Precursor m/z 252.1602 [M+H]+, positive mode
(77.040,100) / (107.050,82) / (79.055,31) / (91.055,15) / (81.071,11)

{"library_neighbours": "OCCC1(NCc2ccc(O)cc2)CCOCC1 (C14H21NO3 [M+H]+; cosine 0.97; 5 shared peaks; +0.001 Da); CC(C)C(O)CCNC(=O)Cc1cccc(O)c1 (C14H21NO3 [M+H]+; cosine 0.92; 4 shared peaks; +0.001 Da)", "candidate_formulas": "C14H21NO3 (+3.1 ppm), C12H23F2NS (+4.0 ppm), C7H18FN7O2 (+9.2 ppm); 8 CHNOPSFCl formulas within 10 ppm", "formula": "C14H21NO3", "precursor_ion": "C14H22NO3+", "diagnostic_ions": "91.055 = benzyl/tropylium, 77.040 = phenyl", "rdbe": "5", "smiles": "OCCC1(NCc2cccc(O)c2)CCOCC1", "instrument": "Bruker timsTOF Pro 2", "collision_energy": "60 eV", "ccs": "159.2"}
